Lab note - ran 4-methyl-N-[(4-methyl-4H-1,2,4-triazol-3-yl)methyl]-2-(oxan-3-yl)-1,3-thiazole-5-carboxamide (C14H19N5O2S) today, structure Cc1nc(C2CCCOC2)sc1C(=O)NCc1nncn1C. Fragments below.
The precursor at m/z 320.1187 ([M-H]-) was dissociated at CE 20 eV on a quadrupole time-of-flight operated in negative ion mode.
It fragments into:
mass/charge: 70.9961 109.0520 137.0472 182.0646 320.1190
INTENSITY: 104 56 105 889 1000
annotation: - [C4H5N4-] [C5H5N4O-] [C9H12NOS-] [C14H18N5O2S-]
